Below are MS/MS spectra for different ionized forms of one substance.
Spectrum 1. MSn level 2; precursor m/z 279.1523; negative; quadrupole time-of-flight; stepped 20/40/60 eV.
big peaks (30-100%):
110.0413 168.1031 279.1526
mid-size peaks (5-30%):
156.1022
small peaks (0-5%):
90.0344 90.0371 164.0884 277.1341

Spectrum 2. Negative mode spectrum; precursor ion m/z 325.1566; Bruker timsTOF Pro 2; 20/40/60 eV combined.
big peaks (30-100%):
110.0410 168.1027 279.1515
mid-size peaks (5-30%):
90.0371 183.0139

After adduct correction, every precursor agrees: 280.1596 from 279.1523 as [M-H]-, 280.1584 from 325.1566 as [M+HCOO]-.
{"formula": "C15H21FN2O2", "fragments": "from the [M-H]- precursor, 168.1031 C9H14NO2-, 156.1022 C8H14NO2-, 110.0413 C6H5FN-, 90.0344 C6H4N-", "smiles": "c1(F)ccccc1N1CCC(C(=O)NC(C)(C)CO)C1"}
